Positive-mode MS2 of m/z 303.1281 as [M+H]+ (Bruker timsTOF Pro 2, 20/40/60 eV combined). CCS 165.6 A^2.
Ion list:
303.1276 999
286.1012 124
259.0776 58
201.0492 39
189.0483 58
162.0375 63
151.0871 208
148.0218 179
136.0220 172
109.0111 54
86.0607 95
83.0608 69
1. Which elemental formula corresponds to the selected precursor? C15H19N4OS+
2. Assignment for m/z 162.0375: C9H8NS+
3. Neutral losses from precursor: H3N (ammonia) to 286.1012
4. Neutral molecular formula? C15H18N4OS
5. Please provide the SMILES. n1c(CN2CCNC(=O)CC23CNC3)sc2ccccc12
